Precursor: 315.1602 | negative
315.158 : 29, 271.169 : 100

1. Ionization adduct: [M-H]-
2. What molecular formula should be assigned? C19H24O4
3. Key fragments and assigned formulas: 271.169 C18H23O2-
4. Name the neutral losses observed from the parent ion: CO2 (carbon dioxide) to 271.169
5. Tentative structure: C=CC1(C)C=C2C(=O)OC(=O)C3=C(CCCC3(C)C)C2(O)CC1
6. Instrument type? Orbitrap ID-X
7. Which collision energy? NCE 30%
